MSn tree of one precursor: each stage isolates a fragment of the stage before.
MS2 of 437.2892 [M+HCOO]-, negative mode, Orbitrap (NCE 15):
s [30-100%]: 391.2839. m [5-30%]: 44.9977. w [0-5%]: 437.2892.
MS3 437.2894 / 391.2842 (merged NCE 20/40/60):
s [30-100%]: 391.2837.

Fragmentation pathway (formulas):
C25H41O6-, minus CH2O2 gives C24H39O4-
Chemical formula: C24H40O4. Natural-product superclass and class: Terpenoids > Steroids. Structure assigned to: Hyodeoxycholic acid. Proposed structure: CC(CCC(=O)O)C1CCC2C3CC(O)C4CC(O)CCC4(C)C3CCC12C. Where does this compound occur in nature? Mus musculus, Ginkgo biloba.
